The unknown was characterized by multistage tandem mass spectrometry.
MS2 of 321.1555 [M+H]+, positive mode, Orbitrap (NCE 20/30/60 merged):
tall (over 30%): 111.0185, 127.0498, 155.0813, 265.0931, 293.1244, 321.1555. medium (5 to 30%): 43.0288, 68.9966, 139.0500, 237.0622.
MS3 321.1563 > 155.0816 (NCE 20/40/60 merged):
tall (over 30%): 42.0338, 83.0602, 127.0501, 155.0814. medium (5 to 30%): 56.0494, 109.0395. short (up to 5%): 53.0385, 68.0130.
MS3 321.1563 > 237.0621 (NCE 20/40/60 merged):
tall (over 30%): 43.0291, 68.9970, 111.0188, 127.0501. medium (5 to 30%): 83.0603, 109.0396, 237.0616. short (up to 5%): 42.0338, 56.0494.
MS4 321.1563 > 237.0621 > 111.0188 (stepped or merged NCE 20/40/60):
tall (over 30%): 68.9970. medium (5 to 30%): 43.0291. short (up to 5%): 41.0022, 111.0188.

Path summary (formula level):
C15H21N4O4+ -(C8H10N2O2)-> C7H11N2O2+
Formula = C15H20N4O4
Smiles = n1cc(C(=O)OCC)c(C)n1-c1nc(OCC)cc(OCC)n1
Name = ethyl 1-(4,6-diethoxy-2-pyrimidinyl)-5-methyl-1H-pyrazole-4-carboxylate
